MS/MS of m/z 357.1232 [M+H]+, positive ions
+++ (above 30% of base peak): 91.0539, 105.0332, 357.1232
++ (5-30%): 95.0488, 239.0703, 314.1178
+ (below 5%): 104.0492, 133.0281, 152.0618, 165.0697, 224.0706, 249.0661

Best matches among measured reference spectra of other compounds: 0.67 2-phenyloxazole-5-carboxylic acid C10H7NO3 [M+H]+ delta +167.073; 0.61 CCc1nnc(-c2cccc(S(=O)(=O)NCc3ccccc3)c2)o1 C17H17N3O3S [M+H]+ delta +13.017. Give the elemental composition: C22H16N2O3. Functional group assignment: ester; benzene ring. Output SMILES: O=C(OCc1ccccc1)c1cccc(-c2nnc(-c3ccccc3)o2)c1. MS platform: Orbitrap ID-X. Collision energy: NCE 20/45/60 merged.
